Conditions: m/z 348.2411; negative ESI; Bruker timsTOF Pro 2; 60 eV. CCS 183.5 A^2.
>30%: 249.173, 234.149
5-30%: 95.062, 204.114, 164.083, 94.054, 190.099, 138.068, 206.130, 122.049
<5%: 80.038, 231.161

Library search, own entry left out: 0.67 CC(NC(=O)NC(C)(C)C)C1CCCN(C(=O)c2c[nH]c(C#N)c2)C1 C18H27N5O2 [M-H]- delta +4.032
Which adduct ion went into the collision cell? [M-H]-
Molecular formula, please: C18H31N5O2
Please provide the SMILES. CCc1nc(C(=O)N2CCCC(C(C)NC(=O)NC(C)(C)C)C2)c[nH]1
